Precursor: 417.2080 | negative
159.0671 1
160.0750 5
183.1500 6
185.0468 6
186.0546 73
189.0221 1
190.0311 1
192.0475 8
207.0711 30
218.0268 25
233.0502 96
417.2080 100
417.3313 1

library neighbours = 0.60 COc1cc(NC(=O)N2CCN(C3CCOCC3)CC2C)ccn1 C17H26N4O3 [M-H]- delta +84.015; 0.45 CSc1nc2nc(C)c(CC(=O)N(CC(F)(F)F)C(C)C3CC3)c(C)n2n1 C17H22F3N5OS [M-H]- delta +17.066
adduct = [M-H]-
neutral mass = 418.2151
formula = C20H30N6O2S
precursor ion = C20H29N6O2S-
fragments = 233.0502 C10H9N4OS-; 207.0711 C9H11N4S-; 185.0468 C9H5N4O-
smiles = CCC1CN(C(=O)Cc2c(C)nc3nc(SC)nn3c2C)C(CC)CN1C(C)=O
instrument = Bruker timsTOF Pro 2
collision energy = stepped 20/40/60 eV
ccs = 194.2
